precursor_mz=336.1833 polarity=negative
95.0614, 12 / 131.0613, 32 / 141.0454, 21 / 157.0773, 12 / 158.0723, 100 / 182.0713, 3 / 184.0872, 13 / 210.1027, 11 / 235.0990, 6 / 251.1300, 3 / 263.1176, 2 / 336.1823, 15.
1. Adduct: [M-H]-
2. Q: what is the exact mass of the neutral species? 337.1903
3. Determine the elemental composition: C19H23N5O
4. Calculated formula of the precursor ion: C19H22N5O-
5. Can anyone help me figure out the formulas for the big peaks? 235.0990 C14H11N4-; 210.1027 C13H12N3-; 184.0872 C11H10N3-; 158.0723 C9H8N3-; 157.0773 C10H9N2-; 141.0454 C9H5N2-; 131.0613 C8H7N2-; 95.0614 C5H7N2-
6. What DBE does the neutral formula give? 11
7. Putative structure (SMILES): CCn1cc(C2OCCCC2Nc2ncnc3c(C)cccc23)cn1
8. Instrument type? Bruker timsTOF Pro 2
9. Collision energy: 40 eV
10. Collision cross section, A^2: 184.5
